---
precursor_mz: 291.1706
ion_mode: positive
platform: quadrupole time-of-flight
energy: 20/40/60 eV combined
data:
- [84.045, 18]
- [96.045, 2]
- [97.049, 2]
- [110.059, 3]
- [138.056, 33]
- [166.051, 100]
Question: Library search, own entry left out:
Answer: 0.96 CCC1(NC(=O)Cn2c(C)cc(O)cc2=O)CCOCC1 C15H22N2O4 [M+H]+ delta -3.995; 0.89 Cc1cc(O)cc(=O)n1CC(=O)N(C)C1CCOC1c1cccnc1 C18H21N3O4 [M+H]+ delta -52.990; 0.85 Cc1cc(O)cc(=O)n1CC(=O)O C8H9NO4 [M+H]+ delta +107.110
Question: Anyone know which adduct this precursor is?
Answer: [M+H]+
Question: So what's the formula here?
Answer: C16H22N2O3
Question: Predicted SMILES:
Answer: Cc1cc(O)cc(=O)n1CC(=O)NCC1(C2CC2)CCC1
